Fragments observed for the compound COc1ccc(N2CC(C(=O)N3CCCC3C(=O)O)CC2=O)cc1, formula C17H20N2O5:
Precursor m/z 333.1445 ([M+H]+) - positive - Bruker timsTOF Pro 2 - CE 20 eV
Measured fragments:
(79.024 66)  (116.073 101)  (136.076 992)  (198.077 999)  (333.145 247)
CCS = 200.0
